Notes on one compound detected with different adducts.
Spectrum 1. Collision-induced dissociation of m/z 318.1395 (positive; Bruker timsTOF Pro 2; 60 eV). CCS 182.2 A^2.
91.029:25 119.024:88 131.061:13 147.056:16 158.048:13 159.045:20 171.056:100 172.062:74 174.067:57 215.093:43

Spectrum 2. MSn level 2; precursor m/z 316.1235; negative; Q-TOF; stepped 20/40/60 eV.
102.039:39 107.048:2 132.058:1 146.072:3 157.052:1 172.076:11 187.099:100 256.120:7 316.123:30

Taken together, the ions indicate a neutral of 317.1322 from 318.1395 as [M+H]+, 317.1308 from 316.1235 as [M-H]-.
formula: C15H19N5OS
fragments: from the [M+H]+ precursor, 215.093 C11H11N4O+, 174.067 C9H8N3O+, 171.056 C10H7N2O+, 119.024 C6H3N2O+, 91.029 C5H3N2+
smiles: Cc1cc(C)n(-c2ccc(NC(=O)N3CCSCC3)cn2)n1
name: N-[6-(3,5-dimethyl-1H-pyrazol-1-yl)pyridin-3-yl]thiomorpholine-4-carboxamide
